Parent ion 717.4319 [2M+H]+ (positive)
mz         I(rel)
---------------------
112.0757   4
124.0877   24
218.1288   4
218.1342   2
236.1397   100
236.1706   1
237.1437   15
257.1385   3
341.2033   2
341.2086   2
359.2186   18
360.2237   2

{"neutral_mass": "358.2117", "formula": "C18H26N6O2", "precursor_ion": "C36H53N12O4+", "smiles": "OC1(Cc2nc(C3CC3)no2)CCCN(Cc2nnc3n2CCCC3)C1", "instrument": "Bruker timsTOF Pro 2", "collision_energy": "60 eV", "ccs": "259.4"}
